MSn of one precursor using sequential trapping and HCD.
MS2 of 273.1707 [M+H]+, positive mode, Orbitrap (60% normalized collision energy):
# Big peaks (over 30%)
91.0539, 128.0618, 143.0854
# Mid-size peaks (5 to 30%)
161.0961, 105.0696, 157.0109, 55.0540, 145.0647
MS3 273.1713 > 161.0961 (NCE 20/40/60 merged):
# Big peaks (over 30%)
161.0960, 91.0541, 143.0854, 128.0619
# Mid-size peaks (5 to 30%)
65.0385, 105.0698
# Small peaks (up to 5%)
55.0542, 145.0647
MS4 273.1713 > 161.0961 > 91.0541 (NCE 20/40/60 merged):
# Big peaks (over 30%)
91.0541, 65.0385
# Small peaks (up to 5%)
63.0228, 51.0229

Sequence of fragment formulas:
C15H21N4O+ -(C4H8N4)-> C11H13O+
{"formula": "C15H20N4O", "smiles": "CN(Cc1ncn[nH]1)C(=O)c1ccccc1C(C)(C)C"}
